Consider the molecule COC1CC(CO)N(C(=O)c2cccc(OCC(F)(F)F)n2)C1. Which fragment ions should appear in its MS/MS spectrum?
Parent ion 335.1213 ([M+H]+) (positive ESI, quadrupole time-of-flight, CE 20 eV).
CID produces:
(114.092,100) <C6H12NO+>, (317.111,95) <C14H16F3N2O3+>, (335.122,23) <C14H18F3N2O4+>, (82.066,8) <C5H8N+>, (204.027,6) <C8H5F3NO2+>, (176.032,5) <C7H5F3NO+>, (285.085,4) <C13H12F3N2O2+>
CCS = 169.2
